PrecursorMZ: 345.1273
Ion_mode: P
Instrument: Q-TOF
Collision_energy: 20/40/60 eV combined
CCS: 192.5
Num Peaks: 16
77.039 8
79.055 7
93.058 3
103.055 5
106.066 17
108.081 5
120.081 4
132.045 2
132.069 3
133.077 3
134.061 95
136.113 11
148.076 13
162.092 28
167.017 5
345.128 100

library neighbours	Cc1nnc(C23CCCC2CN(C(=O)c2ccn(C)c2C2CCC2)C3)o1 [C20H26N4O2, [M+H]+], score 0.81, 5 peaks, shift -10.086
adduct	[M+H]+
formula	C18H20N2O3S
fragments	162.092 C10H12NO+, 134.061 C8H8NO+, 106.066 C7H8N+
diagnostic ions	77.039 = phenyl
smiles	CCN(C)c1ccc(C(=O)NC2CS(=O)(=O)c3ccccc32)cc1
